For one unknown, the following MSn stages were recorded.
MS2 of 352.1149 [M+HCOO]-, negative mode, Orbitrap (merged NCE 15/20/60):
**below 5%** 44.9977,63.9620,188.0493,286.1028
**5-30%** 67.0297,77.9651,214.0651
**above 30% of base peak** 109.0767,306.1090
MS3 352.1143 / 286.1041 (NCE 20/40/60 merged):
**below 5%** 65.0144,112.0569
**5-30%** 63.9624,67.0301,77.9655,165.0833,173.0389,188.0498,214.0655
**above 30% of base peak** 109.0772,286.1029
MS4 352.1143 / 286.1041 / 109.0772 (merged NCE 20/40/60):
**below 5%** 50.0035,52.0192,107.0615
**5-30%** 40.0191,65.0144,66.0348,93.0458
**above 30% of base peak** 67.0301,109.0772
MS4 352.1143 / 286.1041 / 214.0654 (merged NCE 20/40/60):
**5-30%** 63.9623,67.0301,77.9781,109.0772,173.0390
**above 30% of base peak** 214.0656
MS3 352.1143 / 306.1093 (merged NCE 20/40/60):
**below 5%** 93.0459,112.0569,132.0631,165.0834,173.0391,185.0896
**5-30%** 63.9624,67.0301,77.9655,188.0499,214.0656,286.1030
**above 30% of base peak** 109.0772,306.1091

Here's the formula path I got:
C13H20F2N3O4S-, minus CH2O2 gives C12H18F2N3O2S-
{"formula": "C12H19F2N3O2S", "smiles": "CC(C)n1cc(S(=O)(=O)NC2CCC(F)(F)CC2)cn1"}
